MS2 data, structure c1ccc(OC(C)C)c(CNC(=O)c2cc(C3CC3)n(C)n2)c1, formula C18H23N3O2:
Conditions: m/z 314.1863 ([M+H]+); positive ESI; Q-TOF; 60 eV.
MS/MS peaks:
{"ions": [[77.0395,737,"C6H5+"],[79.0550,368,"C6H7+"],[91.0551,84,"C7H7+"],[107.0498,999,"C7H7O+"],[149.0715,324,"C8H9N2O+"]]}
CCS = 180.6
